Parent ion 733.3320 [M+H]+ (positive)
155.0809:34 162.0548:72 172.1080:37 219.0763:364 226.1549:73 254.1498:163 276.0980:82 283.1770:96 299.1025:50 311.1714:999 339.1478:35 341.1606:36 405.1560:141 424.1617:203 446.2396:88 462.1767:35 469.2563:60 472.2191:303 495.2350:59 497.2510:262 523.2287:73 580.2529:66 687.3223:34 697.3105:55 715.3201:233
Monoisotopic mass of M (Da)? 732.3231. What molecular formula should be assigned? C36H44N8O9. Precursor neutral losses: H2O (water) to 715.3201, H4O2 (two waters) to 697.3105. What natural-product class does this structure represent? Amino acids and Peptides / Oligopeptides. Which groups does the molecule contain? lactam, phenol, alcohol, benzene ring, indole, pyrrolidine. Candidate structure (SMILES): CC(C)C1NC(=O)CNC(=O)C2CCCN2C(=O)C(Cc2c[nH]c3ccccc23)NC(=O)CNC(=O)C(C(O)c2ccc(O)cc2)NC(=O)CNC1=O. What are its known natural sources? Aspergillus flavipes. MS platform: Orbitrap ID-X. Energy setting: NCE 20%.
